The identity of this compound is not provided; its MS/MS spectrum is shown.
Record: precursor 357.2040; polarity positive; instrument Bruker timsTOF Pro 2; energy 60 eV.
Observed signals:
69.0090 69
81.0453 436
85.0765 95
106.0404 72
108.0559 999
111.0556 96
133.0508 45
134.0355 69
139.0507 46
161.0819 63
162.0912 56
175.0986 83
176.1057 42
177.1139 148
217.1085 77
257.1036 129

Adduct [M+H]+ -> M = 357.2040 - 1.0073 = 356.1967 Da
Taking C18H24N6O2 from the 49 candidates at 10 ppm (+1.8 ppm error, RDBE 10).
Breaking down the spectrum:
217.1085 C11H13N4O+, loss of C7H12N2O
177.1139 C9H13N4+, loss of C9H12N2O2
175.0986 C9H11N4+, loss of C9H14N2O2
111.0556 C5H7N2O+, loss of C13H18N4O
108.0559 C5H6N3+, loss of C13H19N3O2
85.0765 C4H9N2+, loss of C14H16N4O2
81.0453 C4H5N2+, loss of C14H20N4O2
Putative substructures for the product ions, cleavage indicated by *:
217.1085 *CC(=O)Nc1ccc2nnc(C(C)C)n2c1
177.1139 *Nc1ccc2nnc(C(C)C)n2c1
175.0986 *Nc1ccc2nnc(C(C)C)n2c1
111.0556 *c1nc(CCC)no1
What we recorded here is N-[3-(propan-2-yl)-[1,2,4]triazolo[4,3-a]pyridin-6-yl]-4-(3-propyl-1,2,4-oxadiazol-5-yl)butanamide, with formula C18H24N6O2 and SMILES CCCc1noc(CCCC(=O)Nc2ccc3nnc(C(C)C)n3c2)n1.
